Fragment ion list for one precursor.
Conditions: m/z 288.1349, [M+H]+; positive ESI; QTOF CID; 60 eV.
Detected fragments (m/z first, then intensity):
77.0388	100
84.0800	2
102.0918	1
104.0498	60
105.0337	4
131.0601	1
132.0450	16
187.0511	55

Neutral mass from [M+H]+: 288.1349 - 1.0073 = 287.1276 Da.
28 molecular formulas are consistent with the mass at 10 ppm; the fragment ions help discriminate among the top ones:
C8H17N9OS -0.2 ppm, 100%
C12H18FN3O4 -1.8 ppm, 99%
C15H17N3O3 +2.2 ppm, 100%
C9H18N7O2P +5.8 ppm, 100%
C8H14FN9O2 +7.6 ppm, 100%
Result: C15H17N3O3 (+2.2 ppm, RDBE 9). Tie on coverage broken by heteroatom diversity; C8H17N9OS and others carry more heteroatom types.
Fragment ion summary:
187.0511 C10H7N2O2+, loss of C5H11NO
77.0388 C6H5+, loss of C9H13N3O3; phenyl
Fragment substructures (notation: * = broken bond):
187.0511 *C(=O)c1nn(-c2ccccc2)cc1O
77.0388 *c1ccccc1
Best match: O=C(NCC1CCCO1)c1nn(-c2ccccc2)cc1O [C15H17N3O3]
The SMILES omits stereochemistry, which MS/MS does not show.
